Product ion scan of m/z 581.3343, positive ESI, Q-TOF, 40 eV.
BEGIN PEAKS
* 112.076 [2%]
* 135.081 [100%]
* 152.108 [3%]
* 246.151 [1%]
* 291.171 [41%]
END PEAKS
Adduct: [2M+H]+
Formula: C16H22N2O3
Precursor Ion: C32H45N4O6+
Smiles: C1(=O)CC(C)CC(C(=O)NCc2cc(C)cc(OC)c2)N1
Name: (2S,4S)-N-[(3-methoxy-5-methylphenyl)methyl]-4-methyl-6-oxopiperidine-2-carboxamide
